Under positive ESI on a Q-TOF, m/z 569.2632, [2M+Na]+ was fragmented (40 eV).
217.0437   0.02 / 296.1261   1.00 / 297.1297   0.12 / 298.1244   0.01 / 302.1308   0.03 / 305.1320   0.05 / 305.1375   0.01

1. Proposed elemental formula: C16H19NO3
